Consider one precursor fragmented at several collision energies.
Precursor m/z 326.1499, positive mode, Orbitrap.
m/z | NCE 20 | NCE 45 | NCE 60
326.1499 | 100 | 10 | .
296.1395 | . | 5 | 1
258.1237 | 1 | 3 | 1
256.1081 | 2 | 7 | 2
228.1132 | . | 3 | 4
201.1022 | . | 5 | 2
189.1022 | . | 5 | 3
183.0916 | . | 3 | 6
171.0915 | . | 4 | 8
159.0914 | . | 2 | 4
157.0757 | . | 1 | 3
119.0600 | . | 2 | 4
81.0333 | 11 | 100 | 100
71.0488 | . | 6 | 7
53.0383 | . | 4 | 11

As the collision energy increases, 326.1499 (C18H20N3O3+) gives way to 81.0333 (C5H5O+) as the dominant ion.
adduct: [M+H]+
fragments: 81.0333 C5H5O+, 53.0383 C4H5+
formula: C18H19N3O3
smiles: O=C(Cn1c(C2CCCO2)nc2ccccc21)NCc1ccco1
